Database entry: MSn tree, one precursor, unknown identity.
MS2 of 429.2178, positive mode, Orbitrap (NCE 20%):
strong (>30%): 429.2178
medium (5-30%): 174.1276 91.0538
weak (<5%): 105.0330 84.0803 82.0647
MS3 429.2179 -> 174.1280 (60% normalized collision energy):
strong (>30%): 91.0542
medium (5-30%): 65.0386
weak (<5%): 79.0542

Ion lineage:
C27H29N2O3+ -(C15H13NO3)-> C12H16N+
{"adduct": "[M+H]+", "formula": "C27H28N2O3", "class": "Benzophenones", "name": "AdipoRon", "smiles": "O=C(COc1ccc(C(=O)c2ccccc2)cc1)NC1CCN(Cc2ccccc2)CC1"}
